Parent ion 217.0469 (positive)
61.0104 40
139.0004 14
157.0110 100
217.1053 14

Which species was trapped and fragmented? [M+Na]+. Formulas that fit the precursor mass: C8H12F2OS (-0.1 ppm), C10H10O4 (-1.2 ppm), C5H11ClN4O2 (+3.2 ppm). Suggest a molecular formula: C10H10O4. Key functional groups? lactone, methoxy, benzene ring. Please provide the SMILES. COc1ccc2c(c1OC)C(=O)OC2. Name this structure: Meconin. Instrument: Orbitrap ID-X. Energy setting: NCE 30.
